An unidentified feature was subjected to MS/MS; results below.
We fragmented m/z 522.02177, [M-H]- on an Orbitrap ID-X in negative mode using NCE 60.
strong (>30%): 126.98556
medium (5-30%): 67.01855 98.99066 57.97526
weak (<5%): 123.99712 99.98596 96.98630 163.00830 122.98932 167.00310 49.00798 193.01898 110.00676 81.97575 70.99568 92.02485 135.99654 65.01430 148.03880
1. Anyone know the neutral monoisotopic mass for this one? 523.0290
2. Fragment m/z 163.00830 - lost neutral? C13H13NO7S2
3. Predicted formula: C19H17N5O7S3
4. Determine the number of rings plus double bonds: 14
5. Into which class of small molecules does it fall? Beta lactams
6. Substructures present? carboxylic acid, amide, lactam, thioether, furan, thiazole
7. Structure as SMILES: CON=C(C(=O)NC1C(=O)N2C(C(=O)O)=C(CSC(=O)c3ccco3)CSC12)c1csc(N)n1
8. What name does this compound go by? Ceftiofur
